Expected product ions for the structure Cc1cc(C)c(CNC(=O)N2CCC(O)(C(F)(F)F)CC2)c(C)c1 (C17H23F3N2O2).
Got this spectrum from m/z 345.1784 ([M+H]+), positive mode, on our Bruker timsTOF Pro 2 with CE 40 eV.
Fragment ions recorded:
74.0236:3
105.0514:4 [C5H7F2+]
105.0702:3 [C8H9+]
115.0357:6 [C6H5F2+]
125.0211:3 [C4H4F3O+]
132.0623:9 [C6H8F2N+]
133.1015:43 [C10H13+]
135.0420:9 [C6H6F3+]
152.0686:19 [C6H9F3N+]
153.0526:6 [C6H8F3O+]
178.0471:3 [C7H7F3NO+]
196.0585:100 [C7H9F3NO2+]
